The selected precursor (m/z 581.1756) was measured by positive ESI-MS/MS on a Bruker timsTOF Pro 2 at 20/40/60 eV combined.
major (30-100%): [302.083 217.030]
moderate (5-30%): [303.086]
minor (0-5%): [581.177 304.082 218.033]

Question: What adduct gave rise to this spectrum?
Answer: [2M+Na]+
Question: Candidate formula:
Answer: C14H17NO3S
Question: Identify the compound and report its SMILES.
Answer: CC(C(=O)O)N(C)C(=O)C1SCCc2ccccc21
